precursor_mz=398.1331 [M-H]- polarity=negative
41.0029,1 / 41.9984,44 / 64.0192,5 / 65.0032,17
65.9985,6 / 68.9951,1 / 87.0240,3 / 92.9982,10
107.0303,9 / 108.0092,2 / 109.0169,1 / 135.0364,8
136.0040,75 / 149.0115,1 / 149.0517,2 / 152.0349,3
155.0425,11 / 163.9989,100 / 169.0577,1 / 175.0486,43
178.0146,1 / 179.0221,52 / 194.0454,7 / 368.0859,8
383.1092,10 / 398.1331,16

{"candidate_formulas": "C18H20F3N3O4 (-0.5 ppm), C13H26N3O9P (-0.7 ppm), C21H22FN3O2S (-3.3 ppm), C21H19F6N (-4.5 ppm), C11H25F4N5O2S2 (+4.5 ppm); 70 CHNOPSFCl formulas within 5 ppm", "formula": "C18H20F3N3O4", "fragments": "383.1092 C17H16F3N3O4-, 368.0859 C16H13F3N3O4-, 194.0454 C9H8NO4-, 175.0486 C7H6F3N2-, 155.0425 C7H5F2N2-, 135.0364 C7H4FN2-, 87.0240 C7H3-, 41.9984 CNO-", "neutral_losses": "CH3 (a methyl radical) to 383.1092", "diagnostic_ions": "41.9984 = cyanate", "rdbe": "9", "groups": "amide, methoxy, benzene ring, pyrazole, trifluoromethyl", "smiles": "O(C)c1cc(NC(=O)Cn2nc(C(F)(F)F)c3c2CCC3)cc(OC)c1OC", "instrument": "Orbitrap ID-X, MSn scans merged into one pseudo-MS2", "collision_energy": "NCE 20/30/40/45/60 merged"}
